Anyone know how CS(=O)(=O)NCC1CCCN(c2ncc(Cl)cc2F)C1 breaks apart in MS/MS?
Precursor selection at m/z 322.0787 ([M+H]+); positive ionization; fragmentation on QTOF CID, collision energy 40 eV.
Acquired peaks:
mz & rel. int. & Annotation \\
81.0702 & 7 & C6H9+ \\
98.0970 & 7 & C6H12N+ \\
108.0119 & 9 & C2H6NO2S+ \\
147.0125 & 7 & C5H5ClFN2+ \\
159.0128 & 58 & C6H5ClFN2+ \\
173.0284 & 100 & C7H7ClFN2+ \\
176.0752 & 5 & C7H14NO2S+ \\
185.0285 & 8 & C8H7ClFN2+ \\
199.0433 & 9 & C9H9ClFN2+ \\
211.0436 & 15 & C10H9ClFN2+ \\
225.0595 & 6 & C11H11ClFN2+ \\
226.0669 & 7 &  \\
227.0750 & 10 & C11H13ClFN2+ \\
322.0799 & 6 & C12H18ClFN3O2S+ \\
Ion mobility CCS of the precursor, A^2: 164.7
